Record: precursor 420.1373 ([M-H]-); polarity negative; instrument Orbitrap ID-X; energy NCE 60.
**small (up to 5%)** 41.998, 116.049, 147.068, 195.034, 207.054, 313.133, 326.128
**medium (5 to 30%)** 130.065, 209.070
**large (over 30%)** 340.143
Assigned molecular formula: C23H23N3O3S. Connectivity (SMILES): CS(=O)(=O)N1CCCc2cc(C(=O)Nc3ccc(Cc4ccncc4)cc3)ccc21. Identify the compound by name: 1-(methylsulfonyl)-N-[4-(pyridin-4-ylmethyl)phenyl]-1,2,3,4-tetrahydroquinoline-6-carboxamide.
